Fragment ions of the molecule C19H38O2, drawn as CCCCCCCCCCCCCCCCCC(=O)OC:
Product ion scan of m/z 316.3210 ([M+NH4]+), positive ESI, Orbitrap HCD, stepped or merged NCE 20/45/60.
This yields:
(316.321 100%)
(106.086 36%)
(102.091 10%)
(88.076 39%)
(71.085 12%) <C5H11+>
(70.065 26%)
(57.070 29%) <C4H9+>
(44.049 9%)
